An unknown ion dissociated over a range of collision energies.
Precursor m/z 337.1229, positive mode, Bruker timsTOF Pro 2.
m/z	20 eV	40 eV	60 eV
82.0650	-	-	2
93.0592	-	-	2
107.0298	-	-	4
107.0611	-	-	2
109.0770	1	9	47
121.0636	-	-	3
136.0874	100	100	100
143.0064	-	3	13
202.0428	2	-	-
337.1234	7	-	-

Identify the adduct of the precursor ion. [M+H]+. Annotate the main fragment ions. 143.0064 C7H5ClF+; 136.0874 C7H10N3+. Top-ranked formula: C16H18ClFN4O. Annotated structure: Clc1ccc(CN(C)C(=O)C2NCCc3c2cnn3C)cc1F. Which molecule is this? N-[(4-chloro-3-fluorophenyl)methyl]-N,1-dimethyl-1H,4H,5H,6H,7H-pyrazolo[4,3-c]pyridine-4-carboxamide.
